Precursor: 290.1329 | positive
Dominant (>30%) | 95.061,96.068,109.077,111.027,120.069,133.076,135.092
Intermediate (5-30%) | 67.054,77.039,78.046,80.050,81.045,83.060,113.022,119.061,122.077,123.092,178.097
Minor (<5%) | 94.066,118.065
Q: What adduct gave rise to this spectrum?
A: [M+H]+
Q: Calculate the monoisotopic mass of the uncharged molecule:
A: 289.1249
Q: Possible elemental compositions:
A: C10H22F2NO4P (+0.6 ppm), C15H19N3OS (+2.6 ppm), C7H15F4N7O (-6.2 ppm), C7H18ClF2N7O (+9.3 ppm); 26 CHNOPSFCl formulas within 10 ppm
Q: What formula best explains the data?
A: C15H19N3OS
Q: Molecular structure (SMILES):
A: c1cc(C)sc1CC(=O)NC1CCc2nc(C)cn2C1
Q: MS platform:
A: Bruker timsTOF Pro 2
Q: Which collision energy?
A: 60 eV
Q: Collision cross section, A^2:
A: 169.3
